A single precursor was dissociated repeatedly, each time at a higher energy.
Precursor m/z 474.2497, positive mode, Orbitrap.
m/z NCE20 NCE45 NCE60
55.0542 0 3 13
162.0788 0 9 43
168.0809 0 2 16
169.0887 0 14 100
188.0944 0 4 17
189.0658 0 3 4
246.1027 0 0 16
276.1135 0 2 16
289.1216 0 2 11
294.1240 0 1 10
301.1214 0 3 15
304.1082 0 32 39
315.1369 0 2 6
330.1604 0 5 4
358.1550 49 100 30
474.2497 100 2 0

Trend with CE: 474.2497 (C27H32N5O3+) dominant early, 169.0887 (C12H11N+) dominant late.
- What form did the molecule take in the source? [M+H]+
- Empirical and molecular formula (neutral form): C27H31N5O3
- Translate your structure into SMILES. COc1cc(C(=O)N2CCC(O)C(N)C2)cc2nc(-c3cc4ccccc4n3CC3CC3)n(C)c12
